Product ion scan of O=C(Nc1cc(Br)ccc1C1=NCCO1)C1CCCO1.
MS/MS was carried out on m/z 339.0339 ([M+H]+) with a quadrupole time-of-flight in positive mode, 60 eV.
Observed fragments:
71.050 [389] [C4H7O+]
91.043 [47]
118.053 [480]
142.948 [59]
169.960 [124] [C6H5BrN+]
196.971 [1000] [C7H6BrN2+]
197.955 [56] [C7H5BrNO+]
CCS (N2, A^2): 168.7
